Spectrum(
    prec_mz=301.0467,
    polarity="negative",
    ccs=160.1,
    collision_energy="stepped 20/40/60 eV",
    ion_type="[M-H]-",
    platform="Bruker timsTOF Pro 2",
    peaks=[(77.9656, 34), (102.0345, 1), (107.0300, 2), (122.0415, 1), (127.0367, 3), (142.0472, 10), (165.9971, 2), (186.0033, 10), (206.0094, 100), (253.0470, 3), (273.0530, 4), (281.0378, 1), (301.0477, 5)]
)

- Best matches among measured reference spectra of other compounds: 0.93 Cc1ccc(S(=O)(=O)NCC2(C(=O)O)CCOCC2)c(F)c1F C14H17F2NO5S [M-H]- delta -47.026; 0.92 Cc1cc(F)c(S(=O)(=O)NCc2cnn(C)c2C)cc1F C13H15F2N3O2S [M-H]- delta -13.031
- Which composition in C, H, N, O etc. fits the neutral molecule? C12H12F2N2O3S
- Main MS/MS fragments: 273.0530 C11H11F2N2O2S-; 206.0094 C7H6F2NO2S-; 186.0033 C7H5FNO2S-; 127.0367 C7H5F2-; 77.9656 NO2S-
- What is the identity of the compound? 2,3-difluoro-4-methyl-N-[2-(1,2-oxazol-4-yl)ethyl]benzene-1-sulfonamide
- Please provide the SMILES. O=S(=O)(NCCc1cnoc1)c1ccc(C)c(F)c1F
